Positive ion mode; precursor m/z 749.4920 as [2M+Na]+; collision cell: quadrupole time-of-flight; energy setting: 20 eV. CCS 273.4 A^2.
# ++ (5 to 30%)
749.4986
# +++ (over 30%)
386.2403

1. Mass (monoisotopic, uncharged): 363.2522
2. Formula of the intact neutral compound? C20H33N3O3
